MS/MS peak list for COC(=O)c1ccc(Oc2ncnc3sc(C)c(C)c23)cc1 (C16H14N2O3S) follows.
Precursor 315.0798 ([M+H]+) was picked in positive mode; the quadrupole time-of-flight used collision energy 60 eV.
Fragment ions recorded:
strong (>30%): 65.039 [C5H5+] 75.023 [C6H3+] 92.050 93.058 99.027 103.018 [C7H3O+] 119.013 [C7H3O2+] 120.021 [C7H4O2+] 126.038 135.045 [C8H7O2+] 154.033
medium (5-30%): 77.039 [C6H5+] 80.050 82.065 85.011 92.026 [C6H4O+] 97.011 109.011 181.044 [C8H9N2OS+]
CCS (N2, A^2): 177.1
